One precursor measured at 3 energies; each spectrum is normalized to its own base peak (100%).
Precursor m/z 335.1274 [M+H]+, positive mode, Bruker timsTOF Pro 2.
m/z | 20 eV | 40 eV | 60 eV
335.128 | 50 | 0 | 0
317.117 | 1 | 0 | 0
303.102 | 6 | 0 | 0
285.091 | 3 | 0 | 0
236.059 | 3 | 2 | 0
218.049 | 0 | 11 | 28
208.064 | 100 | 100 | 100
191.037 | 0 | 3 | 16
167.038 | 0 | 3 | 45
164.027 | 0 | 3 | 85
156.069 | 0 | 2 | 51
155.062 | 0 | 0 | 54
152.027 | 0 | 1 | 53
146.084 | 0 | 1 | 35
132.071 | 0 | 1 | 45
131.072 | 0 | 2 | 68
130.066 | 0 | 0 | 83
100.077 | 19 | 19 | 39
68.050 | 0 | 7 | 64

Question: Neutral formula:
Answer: C16H19ClN4O2
Question: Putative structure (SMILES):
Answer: COC1CNC(C(=O)Nc2cc(C)n(-c3cccc(Cl)c3)n2)C1
